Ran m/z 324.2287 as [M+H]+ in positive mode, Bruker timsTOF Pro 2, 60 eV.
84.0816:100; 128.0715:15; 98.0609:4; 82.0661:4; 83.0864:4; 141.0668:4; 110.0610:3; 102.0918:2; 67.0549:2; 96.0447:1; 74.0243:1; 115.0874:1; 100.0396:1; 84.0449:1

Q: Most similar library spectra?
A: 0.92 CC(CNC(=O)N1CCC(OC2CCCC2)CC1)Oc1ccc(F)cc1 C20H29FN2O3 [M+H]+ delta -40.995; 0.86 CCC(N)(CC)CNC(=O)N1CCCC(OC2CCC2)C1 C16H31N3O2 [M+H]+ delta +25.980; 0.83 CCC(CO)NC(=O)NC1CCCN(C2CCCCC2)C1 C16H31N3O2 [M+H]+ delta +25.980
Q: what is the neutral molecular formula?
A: C17H29N3O3
Q: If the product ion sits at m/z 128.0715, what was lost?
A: C11H20N2O
Q: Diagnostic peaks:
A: 84.0816 = tetrahydropyridinium (piperidine type)
Q: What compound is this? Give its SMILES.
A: O=C1CC(CNC(=O)N2CCC(OC3CCCCC3)CC2)CN1
